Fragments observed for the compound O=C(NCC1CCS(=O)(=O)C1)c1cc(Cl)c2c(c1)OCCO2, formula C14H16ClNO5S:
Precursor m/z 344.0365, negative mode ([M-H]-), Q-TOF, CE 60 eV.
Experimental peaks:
s (>30%): m/z 63.962
m (5-30%): m/z 64.970	83.052	90.985	132.035
